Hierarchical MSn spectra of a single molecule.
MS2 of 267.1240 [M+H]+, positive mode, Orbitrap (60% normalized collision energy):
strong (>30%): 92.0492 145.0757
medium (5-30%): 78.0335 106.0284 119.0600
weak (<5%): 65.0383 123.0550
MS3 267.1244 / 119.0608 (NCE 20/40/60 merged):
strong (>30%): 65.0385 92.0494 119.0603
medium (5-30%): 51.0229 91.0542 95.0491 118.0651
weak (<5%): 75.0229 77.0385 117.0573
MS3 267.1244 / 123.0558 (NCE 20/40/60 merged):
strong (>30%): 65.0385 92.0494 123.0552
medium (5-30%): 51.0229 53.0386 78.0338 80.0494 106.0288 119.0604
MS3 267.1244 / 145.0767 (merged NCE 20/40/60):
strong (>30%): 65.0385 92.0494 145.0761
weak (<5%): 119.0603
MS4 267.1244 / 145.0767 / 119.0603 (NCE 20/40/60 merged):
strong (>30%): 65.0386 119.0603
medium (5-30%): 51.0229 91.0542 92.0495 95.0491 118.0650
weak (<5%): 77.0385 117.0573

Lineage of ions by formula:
C15H15N4O+, minus C8H8N2O gives C7H7N2+
C15H15N4O+, minus C9H8N2 gives C6H7N2O+
C15H15N4O+, minus C6H6N2O gives C9H9N2+, minus C2H2 gives C7H7N2+
Which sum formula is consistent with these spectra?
C15H14N4O
Translate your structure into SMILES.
CC(NC(=O)c1cccnc1)c1nc2ccccc2[nH]1
